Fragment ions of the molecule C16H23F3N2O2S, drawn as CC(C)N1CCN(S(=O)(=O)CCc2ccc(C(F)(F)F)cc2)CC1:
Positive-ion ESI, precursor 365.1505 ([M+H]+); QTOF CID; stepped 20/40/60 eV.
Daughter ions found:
365.152[1.00] 133.045[0.21] 113.108[0.19]
153.051[0.16] 173.058[0.14] 85.077[0.09]
72.081[0.08] 86.097[0.08] 323.105[0.06]
87.093[0.02]
